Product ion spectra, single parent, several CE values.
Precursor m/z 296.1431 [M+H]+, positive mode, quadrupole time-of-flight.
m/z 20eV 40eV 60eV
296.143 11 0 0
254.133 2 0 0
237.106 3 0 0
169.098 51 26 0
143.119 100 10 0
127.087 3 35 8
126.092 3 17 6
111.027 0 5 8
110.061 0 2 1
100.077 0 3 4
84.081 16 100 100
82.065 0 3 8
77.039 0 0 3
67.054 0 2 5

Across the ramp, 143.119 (C7H15N2O+) is the base peak at the low end and 84.081 (C5H10N+) at the high end.
{"fragments": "169.098 C8H13N2O2+, 143.119 C7H15N2O+, 127.087 C6H11N2O+, 126.092 C7H12NO+, 84.081 C5H10N+", "formula": "C14H21N3O2S", "smiles": "CC(=O)NC1CCCN(C(=O)NCCc2ccsc2)C1"}
